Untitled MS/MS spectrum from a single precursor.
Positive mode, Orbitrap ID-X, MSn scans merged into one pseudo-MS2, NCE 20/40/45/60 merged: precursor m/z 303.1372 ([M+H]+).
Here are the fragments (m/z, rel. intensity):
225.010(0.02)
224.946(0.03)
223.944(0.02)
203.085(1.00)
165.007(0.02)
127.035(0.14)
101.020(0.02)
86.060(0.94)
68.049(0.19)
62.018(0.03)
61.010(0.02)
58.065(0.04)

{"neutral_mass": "302.1300", "precursor_ion": "C13H23N2O4S+", "fragments": "203.085 C8H15N2O2S+; 86.060 C4H8NO+; 68.049 C4H6N+; 62.018 C2H6S+; 58.065 C3H8N+", "neutral_losses": "C5H8O2 (a Boc group, as isobutene + CO2) to 203.085", "formula": "C13H22N2O4S", "rdbe": "4", "groups": "amide; alcohol; carbamate; thioether; pyrrolidine", "smiles": "CC(C)(C)OC(=O)N1CC(O)CC1C(=O)N1CCSC1"}
